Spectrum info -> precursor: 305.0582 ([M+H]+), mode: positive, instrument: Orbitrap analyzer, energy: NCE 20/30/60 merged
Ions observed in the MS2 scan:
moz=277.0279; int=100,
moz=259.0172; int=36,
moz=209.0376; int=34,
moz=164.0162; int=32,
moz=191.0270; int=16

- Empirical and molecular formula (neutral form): C14H12N2O4S
- List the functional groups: ester; methoxy; benzene ring; thiazole; pyrimidine
- Candidate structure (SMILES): CCOC(=O)c1cnc2sc3cc(OC)ccc3n2c1=O
- Give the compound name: ethyl 8-methoxy-4-oxo-4H-pyrimido[2,1-b][1,3]benzothiazole-3-carboxylate
